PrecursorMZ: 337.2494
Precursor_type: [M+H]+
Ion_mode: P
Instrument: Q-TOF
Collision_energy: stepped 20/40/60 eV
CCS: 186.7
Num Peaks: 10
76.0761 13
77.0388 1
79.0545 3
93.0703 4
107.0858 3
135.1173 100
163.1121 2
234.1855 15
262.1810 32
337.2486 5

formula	C19H32N2O3
smiles	CC(C)C(NC(=O)C12CC3CC(CC(C3)C1)C2)C(=O)NCCCO
